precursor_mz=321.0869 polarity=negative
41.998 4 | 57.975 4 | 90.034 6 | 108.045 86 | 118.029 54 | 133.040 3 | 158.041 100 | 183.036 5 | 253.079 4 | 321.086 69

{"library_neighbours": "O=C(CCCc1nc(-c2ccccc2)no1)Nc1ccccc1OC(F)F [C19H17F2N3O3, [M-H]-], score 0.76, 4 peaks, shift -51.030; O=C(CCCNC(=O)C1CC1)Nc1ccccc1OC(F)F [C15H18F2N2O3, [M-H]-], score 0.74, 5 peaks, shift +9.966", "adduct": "[M-H]-", "formula": "C16H16F2N2OS", "precursor_ion": "C16H15F2N2OS-", "rdbe": "9", "class": "N-phenylthioureas", "smiles": "FC(F)Oc1ccccc1NC(=S)NCCc1ccccc1", "name": "1-(2-Difluoromethoxy-phenyl)-3-phenethyl-thiourea", "instrument": "Orbitrap ID-X", "collision_energy": "stepped or merged NCE 15/20/60"}
